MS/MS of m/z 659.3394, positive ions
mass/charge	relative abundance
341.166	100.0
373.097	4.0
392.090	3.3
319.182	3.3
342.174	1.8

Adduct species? [2M+Na]+. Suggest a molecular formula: C15H24F2N2O3. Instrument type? Bruker timsTOF Pro 2. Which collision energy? 40 eV. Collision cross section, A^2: 230.0.
